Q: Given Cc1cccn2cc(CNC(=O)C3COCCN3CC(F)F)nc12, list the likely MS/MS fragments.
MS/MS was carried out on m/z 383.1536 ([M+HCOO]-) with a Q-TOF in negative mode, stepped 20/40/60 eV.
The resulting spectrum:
high (> 30 %): 317.142 [C16H18FN4O2-] | mid (5–30 %): 235.120, 383.150, 190.099 [C10H12N3O-], 337.148 [C16H19F2N4O2-], 209.096, 267.133, 267.123 | low (≤ 5 %): 253.102, 61.988, 123.057 [C6H7N2O-], 281.165, 208.111
